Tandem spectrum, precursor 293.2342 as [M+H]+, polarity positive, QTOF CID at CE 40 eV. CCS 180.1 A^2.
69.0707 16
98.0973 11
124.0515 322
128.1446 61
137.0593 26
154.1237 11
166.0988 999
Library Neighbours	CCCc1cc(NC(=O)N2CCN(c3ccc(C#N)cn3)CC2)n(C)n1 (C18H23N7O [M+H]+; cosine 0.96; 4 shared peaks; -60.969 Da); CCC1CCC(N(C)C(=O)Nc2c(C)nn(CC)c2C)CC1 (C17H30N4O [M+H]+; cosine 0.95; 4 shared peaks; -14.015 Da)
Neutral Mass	292.2263
Candidate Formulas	C16H28N4O (+2.1 ppm), C14H33N2O2P (-3.6 ppm), C15H33ClN2O (-4.2 ppm), C15H32O5 (+6.7 ppm), C13H32N4OS (-9.4 ppm); 7 CHNOPSFCl formulas within 10 ppm
Formula	C16H28N4O
Groups	urea; pyrazole
Smiles	CCCc1cc(NC(=O)N2CCCC(CC)CC2)n(C)n1
